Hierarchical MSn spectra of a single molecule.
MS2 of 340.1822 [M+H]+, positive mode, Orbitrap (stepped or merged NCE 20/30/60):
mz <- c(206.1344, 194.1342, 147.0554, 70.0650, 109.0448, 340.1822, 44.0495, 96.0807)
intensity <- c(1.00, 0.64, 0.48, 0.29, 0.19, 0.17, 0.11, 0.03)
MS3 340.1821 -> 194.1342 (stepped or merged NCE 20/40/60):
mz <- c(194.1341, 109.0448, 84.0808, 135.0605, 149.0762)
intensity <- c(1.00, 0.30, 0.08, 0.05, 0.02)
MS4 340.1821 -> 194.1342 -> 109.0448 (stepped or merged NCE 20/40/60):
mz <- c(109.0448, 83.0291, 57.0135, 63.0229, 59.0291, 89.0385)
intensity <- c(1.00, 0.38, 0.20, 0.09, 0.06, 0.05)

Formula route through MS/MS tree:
C20H23FN3O+ -(C8H6N2O)-> C12H17FN+ -(C5H11N)-> C7H6F+
Formula	C20H22FN3O
Class	Benzylpiperidines
Smiles	Oc1ccc2nc(CN3CCC(Cc4ccccc4F)CC3)[nH]c2c1
